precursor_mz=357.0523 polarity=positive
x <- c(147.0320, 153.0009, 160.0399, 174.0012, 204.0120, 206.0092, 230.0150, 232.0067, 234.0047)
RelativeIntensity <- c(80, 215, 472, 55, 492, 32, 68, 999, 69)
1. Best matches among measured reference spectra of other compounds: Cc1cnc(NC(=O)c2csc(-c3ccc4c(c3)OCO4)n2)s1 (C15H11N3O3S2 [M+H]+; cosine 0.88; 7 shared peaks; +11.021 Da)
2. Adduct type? [M+H]+
3. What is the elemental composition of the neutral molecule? C15H11F3N2O3S
4. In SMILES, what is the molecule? c1sc(-c2ccc3c(c2)OCO3)nc1C(=O)NC1CC1C(F)(F)F
5. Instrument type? Bruker timsTOF Pro 2
6. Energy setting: 40 eV
7. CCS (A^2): 179.6
